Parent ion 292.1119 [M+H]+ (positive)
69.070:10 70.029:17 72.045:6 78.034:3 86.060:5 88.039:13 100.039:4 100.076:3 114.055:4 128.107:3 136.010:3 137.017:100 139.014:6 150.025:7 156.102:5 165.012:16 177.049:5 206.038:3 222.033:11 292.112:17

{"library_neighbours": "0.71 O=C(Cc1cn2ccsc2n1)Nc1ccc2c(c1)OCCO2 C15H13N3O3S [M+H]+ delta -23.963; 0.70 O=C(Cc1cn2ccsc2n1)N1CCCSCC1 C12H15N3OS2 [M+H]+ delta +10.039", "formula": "C14H17N3O2S", "fragments": "222.033 C9H8N3O2S+; 165.012 C7H5N2OS+; 156.102 C8H14NO2+; 137.017 C6H5N2S+; 88.039 C3H6NO2+; 72.045 C3H6NO+; 70.029 C3H4NO+; 69.070 C5H9+", "smiles": "CCC1(C)COCCN1C(=O)c1nc2cnccc2s1", "instrument": "Bruker timsTOF Pro 2", "collision_energy": "40 eV", "ccs": "172.0"}
